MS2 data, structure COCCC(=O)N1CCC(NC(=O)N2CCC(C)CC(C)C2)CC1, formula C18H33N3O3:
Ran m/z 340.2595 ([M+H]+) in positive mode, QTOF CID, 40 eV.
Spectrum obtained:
major (30-100%) | 154.123 [C9H16NO+] / 128.144 [C8H18N+] / 69.070 [C5H9+] / 112.076 [C6H10NO+]
moderate (5-30%) | 98.096 [C6H12N+] / 181.098 [C9H13N2O2+] / 126.128 [C8H16N+] / 84.081 [C5H10N+]
